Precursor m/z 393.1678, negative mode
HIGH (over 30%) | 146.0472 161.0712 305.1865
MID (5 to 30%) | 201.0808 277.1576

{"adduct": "[M-H]-", "formula": "C20H22N6O3", "fragments": "146.0472 C6H4N5-", "groups": "lactam, benzene ring", "smiles": "CCNc1cnc(-c2noc(C3CC(=O)N(c4ccccc4OCC)C3)n2)cn1", "instrument": "Bruker timsTOF Pro 2", "collision_energy": "40 eV", "ccs": "219.0"}
